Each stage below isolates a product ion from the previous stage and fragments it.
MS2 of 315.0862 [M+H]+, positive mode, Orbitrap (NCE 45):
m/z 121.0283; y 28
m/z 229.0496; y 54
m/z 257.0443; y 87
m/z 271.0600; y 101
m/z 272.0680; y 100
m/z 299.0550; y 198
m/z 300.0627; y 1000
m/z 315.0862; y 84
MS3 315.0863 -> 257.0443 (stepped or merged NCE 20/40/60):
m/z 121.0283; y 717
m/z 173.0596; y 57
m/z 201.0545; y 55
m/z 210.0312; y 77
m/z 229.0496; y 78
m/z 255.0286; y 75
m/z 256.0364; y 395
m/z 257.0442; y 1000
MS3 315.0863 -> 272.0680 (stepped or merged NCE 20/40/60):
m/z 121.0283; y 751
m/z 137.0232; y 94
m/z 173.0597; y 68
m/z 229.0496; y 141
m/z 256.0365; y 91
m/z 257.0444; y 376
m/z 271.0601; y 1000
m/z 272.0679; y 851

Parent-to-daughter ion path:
C17H15O6+ -(C3H6O)-> C14H9O5+
C17H15O6+ -(C2H3O)-> C15H12O5+
Formula	C17H14O6
Class	Flavonoids
Np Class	Shikimates and Phenylpropanoids / Flavonoids / Flavonols
Smiles	COc1cc(O)c2c(=O)c(OC)c(-c3ccc(O)cc3)oc2c1
Name	Kumatakenin
